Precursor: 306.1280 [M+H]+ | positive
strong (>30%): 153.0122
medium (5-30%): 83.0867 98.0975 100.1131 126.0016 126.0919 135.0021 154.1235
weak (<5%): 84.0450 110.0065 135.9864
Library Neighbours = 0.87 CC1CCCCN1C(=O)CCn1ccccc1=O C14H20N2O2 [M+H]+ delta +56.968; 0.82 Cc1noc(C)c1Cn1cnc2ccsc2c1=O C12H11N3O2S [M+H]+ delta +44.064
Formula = C15H19N3O2S
Precursor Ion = C15H20N3O2S+
Fragments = 154.1235 C9H16NO+, 153.0122 C6H5N2OS+, 135.0021 C6H3N2S+, 100.1131 C6H14N+, 98.0975 C6H12N+
Smiles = CC1CCCCN1C(=O)CCn1cnc2sccc2c1=O
Instrument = Bruker timsTOF Pro 2
Collision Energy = 60 eV
Ccs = 171.8
